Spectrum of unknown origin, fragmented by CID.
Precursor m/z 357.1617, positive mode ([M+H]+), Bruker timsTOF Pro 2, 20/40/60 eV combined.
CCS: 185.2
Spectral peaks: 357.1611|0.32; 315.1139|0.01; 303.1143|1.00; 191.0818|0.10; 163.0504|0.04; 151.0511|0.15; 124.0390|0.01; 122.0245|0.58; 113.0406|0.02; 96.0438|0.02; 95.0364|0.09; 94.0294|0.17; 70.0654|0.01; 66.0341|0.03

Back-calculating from [M+H]+, 357.1617 - 1.0073 yields a neutral mass of 356.1544 Da.
Elemental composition C20H21FN2O3 (+2.3 ppm, RDBE 11), picked from 70 formulas within 10 ppm.
Breaking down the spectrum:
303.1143 C16H16FN2O3+, loss of C4H6
191.0818 C10H11N2O2+, loss of C10H11FO
163.0504 C8H7N2O2+, loss of C12H15FO
95.0364 C5H5NO+, loss of C15H17FNO2
66.0341 C4H4N+, loss of C16H18FNO3
This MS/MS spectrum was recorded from O=C(c1ccnc(OC2CCC2)c1)N1CCC(Oc2cccc(F)c2)C1, which has the formula C20H21FN2O3.
